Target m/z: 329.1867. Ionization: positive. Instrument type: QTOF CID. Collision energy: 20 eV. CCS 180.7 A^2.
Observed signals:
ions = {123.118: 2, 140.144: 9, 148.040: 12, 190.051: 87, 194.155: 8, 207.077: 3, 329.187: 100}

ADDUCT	[M+H]+
NEUTRAL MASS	328.1787
PRECURSOR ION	C19H25N2O3+
FRAGMENTS	190.051 C10H8NO3+, 148.040 C8H6NO2+, 140.144 C9H18N+
FORMULA	C19H24N2O3
RDBE	9
GROUPS	amide; benzene ring; pyrrolidine
NAME	3-[3-(2-cyclopentylpyrrolidin-1-yl)-3-oxopropyl]-2,3-dihydro-1,3-benzoxazol-2-one
SMILES	O=C(CCn1c(=O)oc2ccccc21)N1CCCC1C1CCCC1
